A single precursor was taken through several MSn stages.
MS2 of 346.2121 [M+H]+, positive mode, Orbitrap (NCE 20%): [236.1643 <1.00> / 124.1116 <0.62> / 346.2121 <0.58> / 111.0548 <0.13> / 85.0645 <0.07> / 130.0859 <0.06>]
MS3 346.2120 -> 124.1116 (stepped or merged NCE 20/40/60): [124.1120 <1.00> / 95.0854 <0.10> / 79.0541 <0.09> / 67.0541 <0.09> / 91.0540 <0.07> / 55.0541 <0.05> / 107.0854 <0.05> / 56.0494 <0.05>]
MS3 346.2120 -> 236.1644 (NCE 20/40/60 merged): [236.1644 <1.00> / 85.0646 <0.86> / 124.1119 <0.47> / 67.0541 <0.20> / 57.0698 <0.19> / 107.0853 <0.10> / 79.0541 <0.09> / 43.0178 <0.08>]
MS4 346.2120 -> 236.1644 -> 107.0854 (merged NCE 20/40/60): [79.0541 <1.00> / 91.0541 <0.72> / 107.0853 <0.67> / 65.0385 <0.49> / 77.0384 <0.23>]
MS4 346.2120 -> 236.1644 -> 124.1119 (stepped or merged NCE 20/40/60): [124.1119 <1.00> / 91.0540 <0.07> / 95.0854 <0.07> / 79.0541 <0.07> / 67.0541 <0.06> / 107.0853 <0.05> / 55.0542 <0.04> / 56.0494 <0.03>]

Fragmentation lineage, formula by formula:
C19H28N3O3+ -(C11H14N2O3)-> C8H14N+
C19H28N3O3+ -(C5H6N2O)-> C14H22NO2+ -(C6H11NO2)-> C8H11+
C19H28N3O3+ -(C5H6N2O)-> C14H22NO2+ -(C6H8O2)-> C8H14N+
Question: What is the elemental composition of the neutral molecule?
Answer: C19H27N3O3
Question: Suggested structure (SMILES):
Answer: Cc1cnc(OCC23CCCC2CN(C(=O)C2CCCCO2)C3)nc1
